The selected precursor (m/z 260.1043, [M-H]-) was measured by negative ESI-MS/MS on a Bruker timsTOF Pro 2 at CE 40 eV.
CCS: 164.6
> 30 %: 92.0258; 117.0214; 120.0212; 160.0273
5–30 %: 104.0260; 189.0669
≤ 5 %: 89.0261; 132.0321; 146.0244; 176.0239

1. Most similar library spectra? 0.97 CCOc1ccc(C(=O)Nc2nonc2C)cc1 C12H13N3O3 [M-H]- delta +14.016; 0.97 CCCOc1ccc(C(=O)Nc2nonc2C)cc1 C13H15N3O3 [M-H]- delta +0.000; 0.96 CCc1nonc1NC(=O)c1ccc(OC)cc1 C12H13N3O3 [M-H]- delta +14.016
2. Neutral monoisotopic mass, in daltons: 261.1113
3. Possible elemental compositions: C13H15N3O3 (+0.9 ppm), C8H16ClN7O (+4.2 ppm), C7H16N7O2P (+4.9 ppm), C8H15F4N3O2 (+5.9 ppm), C7H17F2N3O5 (-7.9 ppm); 15 CHNOPSFCl formulas within 10 ppm
4. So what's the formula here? C13H15N3O3
5. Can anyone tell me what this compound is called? 4-ethoxy-N-(4-ethyl-1,2,5-oxadiazol-3-yl)benzamide
6. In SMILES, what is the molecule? CCOc1ccc(C(=O)Nc2nonc2CC)cc1
